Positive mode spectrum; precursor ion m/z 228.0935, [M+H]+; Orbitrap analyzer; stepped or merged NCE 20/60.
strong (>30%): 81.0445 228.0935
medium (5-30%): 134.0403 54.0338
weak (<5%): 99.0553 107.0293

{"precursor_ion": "C13H11FN3+", "formula": "C13H10FN3", "name": "osilodrostat", "smiles": "N#Cc1ccc(C2CCc3cncn32)c(F)c1"}
